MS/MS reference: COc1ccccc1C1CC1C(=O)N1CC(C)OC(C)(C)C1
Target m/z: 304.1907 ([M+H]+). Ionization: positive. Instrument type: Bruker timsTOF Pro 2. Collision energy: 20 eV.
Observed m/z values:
strong (>30%): 175.076 304.191
medium (5-30%): 86.060 112.113 130.123 147.081 156.102 160.053 233.117 286.180
CCS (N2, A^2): 173.3
